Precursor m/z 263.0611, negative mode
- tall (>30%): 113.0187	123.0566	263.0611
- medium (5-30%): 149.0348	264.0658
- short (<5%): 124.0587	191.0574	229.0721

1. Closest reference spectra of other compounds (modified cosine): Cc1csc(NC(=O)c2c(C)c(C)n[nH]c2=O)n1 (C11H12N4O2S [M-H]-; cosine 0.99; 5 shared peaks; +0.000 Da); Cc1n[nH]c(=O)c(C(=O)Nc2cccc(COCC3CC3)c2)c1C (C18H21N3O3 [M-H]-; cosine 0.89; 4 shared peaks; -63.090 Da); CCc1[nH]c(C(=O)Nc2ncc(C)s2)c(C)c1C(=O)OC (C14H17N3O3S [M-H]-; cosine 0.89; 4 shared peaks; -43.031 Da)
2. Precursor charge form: [M-H]-
3. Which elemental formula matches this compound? C11H12N4O2S
4. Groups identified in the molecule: amide; thiazole
5. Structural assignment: Cc1cnc(NC(=O)c2c(C)c(C)n[nH]c2=O)s1
6. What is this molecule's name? 5,6-dimethyl-N-(5-methyl-1,3-thiazol-2-yl)-3-oxo-2,3-dihydropyridazine-4-carboxamide
7. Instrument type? Bruker timsTOF Pro 2
8. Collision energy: 20 eV
9. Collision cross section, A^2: 157.6
